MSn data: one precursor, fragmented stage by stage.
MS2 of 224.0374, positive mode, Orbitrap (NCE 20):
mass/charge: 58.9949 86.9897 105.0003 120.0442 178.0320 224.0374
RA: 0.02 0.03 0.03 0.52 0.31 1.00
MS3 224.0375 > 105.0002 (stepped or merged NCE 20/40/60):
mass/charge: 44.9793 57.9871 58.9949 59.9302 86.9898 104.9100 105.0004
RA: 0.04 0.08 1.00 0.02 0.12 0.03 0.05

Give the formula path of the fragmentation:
C10H10NO3S+ -(C7H5NO)-> C3H5O2S+
Adduct: [M+H]+
Formula: C10H9NO3S
Np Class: Alkaloids; Serine alkaloids; Thiazole alkaloids
Smiles: O=C(O)C1CSC(c2ccccc2O)=N1
Name: Dihydroaeruginoic acid
